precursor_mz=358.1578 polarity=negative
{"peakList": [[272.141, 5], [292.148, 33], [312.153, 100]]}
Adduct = [M+HCOO]-
Formula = C15H21F2N3O2
Neutral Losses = CH2O2 (formic acid from the adduct) to 312.153
Groups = amide; alcohol; pyrazole
Smiles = c12c(C(=O)NCC(F)(F)C3(O)CCCCC3)n[nH]c1CCC2
Instrument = Bruker timsTOF Pro 2
Collision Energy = 20 eV
Ccs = 182.4
